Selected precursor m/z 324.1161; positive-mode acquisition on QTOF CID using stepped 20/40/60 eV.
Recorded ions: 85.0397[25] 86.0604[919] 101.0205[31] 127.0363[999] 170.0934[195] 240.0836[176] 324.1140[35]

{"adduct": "[M+H]+", "formula": "C15H15F2N3O3", "smiles": "Cc1noc(C2COCCN2C(=O)Cc2ccc(F)cc2F)n1"}
